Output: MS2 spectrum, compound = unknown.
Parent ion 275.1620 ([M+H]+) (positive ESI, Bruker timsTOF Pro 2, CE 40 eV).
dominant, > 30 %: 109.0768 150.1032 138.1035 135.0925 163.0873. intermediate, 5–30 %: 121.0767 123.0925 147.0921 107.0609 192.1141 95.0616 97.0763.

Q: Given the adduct [M+H]+, what is the neutral mass? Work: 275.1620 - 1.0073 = 274.1547 Da.
Even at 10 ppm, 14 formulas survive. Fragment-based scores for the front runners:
C13H18N6O +1.9 ppm, 100%
C10H19FN6O2 -2.3 ppm, 85%
C11H23N4O2P -4.2 ppm, 85%
C12H23ClN4O -4.8 ppm, 52%
C12H22N2O5 +6.8 ppm, 64%
C13H18N6O is favoured by the fragmentation data (+1.9 ppm; RDBE 8).
Can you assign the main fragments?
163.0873 C9H11N2O+, loss of C4H8N4
150.1032 C8H12N3+, loss of C5H7N3O
138.1035 C7H12N3+, loss of C6H7N3O
135.0925 C8H11N2+, loss of C5H8N4O
109.0768 C6H9N2+, loss of C7H10N4O
Fragment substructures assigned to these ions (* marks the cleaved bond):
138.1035 *NCC(*)c1cnn(C)c1C
109.0768 *C(*)c1cnn(C)c1C
Taken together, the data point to Cc1c(C2CNCC2C(=O)Nc2cn[nH]c2)cnn1C (C13H18N6O).
